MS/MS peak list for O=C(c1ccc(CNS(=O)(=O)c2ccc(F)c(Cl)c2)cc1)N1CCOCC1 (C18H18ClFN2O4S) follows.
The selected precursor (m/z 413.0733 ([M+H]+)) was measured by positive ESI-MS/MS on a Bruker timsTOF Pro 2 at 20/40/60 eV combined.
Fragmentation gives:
77.0387 11 C6H5+
91.0544 3 C7H7+
104.0499 37 C7H6N+
105.0337 2 C7H5O+
132.0448 100 C8H6NO+
326.0052 43 C14H10ClFNO3S+
413.0740 55 C18H19ClFN2O4S+
